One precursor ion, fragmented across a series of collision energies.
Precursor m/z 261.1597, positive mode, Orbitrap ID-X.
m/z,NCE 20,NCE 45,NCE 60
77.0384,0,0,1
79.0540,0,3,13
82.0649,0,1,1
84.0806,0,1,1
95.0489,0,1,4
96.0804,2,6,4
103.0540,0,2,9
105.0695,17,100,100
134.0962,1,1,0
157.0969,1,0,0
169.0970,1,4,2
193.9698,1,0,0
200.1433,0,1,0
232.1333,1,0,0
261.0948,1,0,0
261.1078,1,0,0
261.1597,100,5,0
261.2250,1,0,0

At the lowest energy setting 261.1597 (C15H21N2O2+) is the base peak; at the highest, 105.0695 (C8H9+) is.
Adduct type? [M+H]+. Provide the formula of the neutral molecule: C15H20N2O2. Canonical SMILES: c1(CCN2CCC3(CC2)CNC(=O)O3)ccccc1. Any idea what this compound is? fenspiride.
